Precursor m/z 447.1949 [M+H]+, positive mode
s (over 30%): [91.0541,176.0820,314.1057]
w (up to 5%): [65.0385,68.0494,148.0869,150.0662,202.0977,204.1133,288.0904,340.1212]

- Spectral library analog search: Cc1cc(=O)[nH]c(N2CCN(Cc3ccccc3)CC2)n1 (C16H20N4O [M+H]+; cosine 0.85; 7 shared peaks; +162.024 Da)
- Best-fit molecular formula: C26H27ClN4O
- Which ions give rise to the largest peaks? 314.1057 C17H17ClN3O+; 176.0820 C9H10N3O+; 148.0869 C8H10N3+; 91.0541 C7H7+; 65.0385 C5H5+
- Diagnostic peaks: 91.0541 = benzyl/tropylium
- Anyone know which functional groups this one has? ketone; tertiary amine; benzene ring; piperazine; pyrimidine; aryl chloride
- What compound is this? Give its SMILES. c1cc(C2CC(=O)c3c(C)nc(N4CCN(Cc5ccccc5)CC4)nc3C2)ccc1Cl
- Instrument: Orbitrap ID-X
- Collision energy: NCE 60%
